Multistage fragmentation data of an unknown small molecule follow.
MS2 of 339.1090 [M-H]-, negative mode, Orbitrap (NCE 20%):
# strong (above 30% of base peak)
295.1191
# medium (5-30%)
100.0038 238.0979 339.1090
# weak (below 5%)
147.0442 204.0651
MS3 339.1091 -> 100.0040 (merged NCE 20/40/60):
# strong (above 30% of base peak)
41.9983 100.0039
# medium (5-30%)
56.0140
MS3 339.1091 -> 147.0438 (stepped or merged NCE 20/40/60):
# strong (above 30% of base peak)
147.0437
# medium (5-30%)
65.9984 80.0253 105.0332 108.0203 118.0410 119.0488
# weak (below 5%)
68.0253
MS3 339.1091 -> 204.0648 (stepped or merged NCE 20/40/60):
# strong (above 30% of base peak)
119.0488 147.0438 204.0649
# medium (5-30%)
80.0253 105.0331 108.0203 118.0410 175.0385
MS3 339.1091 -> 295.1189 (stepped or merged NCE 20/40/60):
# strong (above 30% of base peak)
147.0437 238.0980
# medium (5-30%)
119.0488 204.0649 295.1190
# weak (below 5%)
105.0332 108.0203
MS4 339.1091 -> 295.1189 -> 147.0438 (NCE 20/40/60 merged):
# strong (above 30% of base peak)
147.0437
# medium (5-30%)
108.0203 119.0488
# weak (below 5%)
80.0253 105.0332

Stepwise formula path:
C17H15N4O4- -(C14H13N3O)-> C3H2NO3-
C17H15N4O4- -(C10H10NO3)-> C7H5N3O-
C17H15N4O4- -(C8H7O2)-> C9H8N4O2-
C17H15N4O4- -(CO2)-> C16H15N4O2- -(C9H10NO)-> C7H5N3O-
Empirical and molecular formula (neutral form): C17H16N4O4
Translate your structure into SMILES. O=C(O)CNC(=O)c1c(=O)cc(CCc2ccccc2)n2[nH]cnc12
Compound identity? Enarodustat
